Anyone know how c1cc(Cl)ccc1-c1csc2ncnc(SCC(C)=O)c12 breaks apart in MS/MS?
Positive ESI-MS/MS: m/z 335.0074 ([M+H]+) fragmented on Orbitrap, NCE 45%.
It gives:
	[43.0178, 3] "C2H3O+"
	[73.0105, 4] "C3H5S+"
	[224.0403, 4]
	[241.9966, 7] "C12H6N2S2+"
	[244.9933, 11] "C12H6ClN2S+"
	[259.0088, 8]
	[276.9655, 100] "C12H6ClN2S2+"
	[277.9733, 41]
	[278.9812, 23] "C12H8ClN2S2+"
	[291.9887, 4] "C13H9ClN2S2+"
	[292.9969, 23] "C13H10ClN2S2+"
	[335.0071, 55] "C15H12ClN2OS2+"
